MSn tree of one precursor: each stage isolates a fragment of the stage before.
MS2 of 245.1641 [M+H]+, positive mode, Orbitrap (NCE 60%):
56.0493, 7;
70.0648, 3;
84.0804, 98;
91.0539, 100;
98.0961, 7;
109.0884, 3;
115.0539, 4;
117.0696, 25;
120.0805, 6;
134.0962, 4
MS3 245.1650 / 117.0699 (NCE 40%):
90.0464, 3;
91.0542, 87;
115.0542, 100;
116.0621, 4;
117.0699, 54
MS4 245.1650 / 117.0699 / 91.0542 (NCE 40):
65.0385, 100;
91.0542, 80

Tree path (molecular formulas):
C15H21N2O+, minus C6H12N2O gives C9H9+, minus C2H2 gives C7H7+
What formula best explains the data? C15H20N2O
Biosynthetic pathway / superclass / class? Alkaloids; Lysine alkaloids
State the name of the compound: Verruculotoxin
Molecular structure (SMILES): c1cccc(CC2CN3CCCCC3C(=O)N2)c1
Which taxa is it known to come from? Talaromyces verruculosus
